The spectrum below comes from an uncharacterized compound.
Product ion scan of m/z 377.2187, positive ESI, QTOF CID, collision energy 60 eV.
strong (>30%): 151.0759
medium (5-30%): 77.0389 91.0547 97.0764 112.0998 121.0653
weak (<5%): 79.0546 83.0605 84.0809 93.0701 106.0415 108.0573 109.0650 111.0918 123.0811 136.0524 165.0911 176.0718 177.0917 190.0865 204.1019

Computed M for [M+H]+: 377.2187 - 1.0073 = 376.2114
43 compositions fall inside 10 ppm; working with C19H28N4O4 (+1.0 ppm; RDBE 8).
Key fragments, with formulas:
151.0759 C9H11O2+, loss of C10H18N4O2
121.0653 C8H9O+, loss of C11H20N4O3
112.0998 C6H12N2+, loss of C13H17N2O4
108.0573 C5H6N3+, loss of C14H23NO4
97.0764 C5H9N2+, loss of C14H20N2O4
91.0547 C7H7+, loss of C12H22N4O4; benzyl/tropylium
77.0389 C6H5+, loss of C13H24N4O4; phenyl
What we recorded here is 1-[(3,5-dimethoxyphenyl)methyl]-4-{1-[3-(methoxymethyl)-1,2,4-oxadiazol-5-yl]ethyl}piperazine, with formula C19H28N4O4 and SMILES COCc1noc(C(C)N2CCN(Cc3cc(OC)cc(OC)c3)CC2)n1.
